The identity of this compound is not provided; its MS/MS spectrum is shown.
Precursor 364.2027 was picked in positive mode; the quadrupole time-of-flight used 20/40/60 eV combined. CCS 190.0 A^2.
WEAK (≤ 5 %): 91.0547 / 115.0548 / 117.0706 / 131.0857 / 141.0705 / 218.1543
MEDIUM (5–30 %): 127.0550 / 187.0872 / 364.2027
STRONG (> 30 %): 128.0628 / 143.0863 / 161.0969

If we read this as [M+H]+, the neutral should be 364.2027 - 1.0073 = 363.1954 Da.
Formula: C22H25N3O2, +2.1 ppm, RDBE 12 (one of 43 candidates at 10 ppm).
Annotated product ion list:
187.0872 C11H11N2O+, loss of C11H15NO
161.0969 C11H13O+, loss of C11H13N3O
143.0863 C11H11+, loss of C11H15N3O2
128.0628 C10H8+, loss of C12H18N3O2
127.0550 C10H7+, loss of C12H19N3O2
117.0706 C9H9+, loss of C13H17N3O2
115.0548 C9H7+, loss of C13H19N3O2
91.0547 C7H7+, loss of C15H19N3O2; benzyl/tropylium
Structural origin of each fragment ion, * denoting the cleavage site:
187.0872 *C(C)Cn1ncc2ccccc2c1=O
161.0969 *C(=O)c1ccccc1CC(C)C
91.0547 *Cc1ccccc1*
Final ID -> c1cccc2cnn(CC(C)NC(=O)c3ccccc3CC(C)C)c(=O)c12 | C22H25N3O2
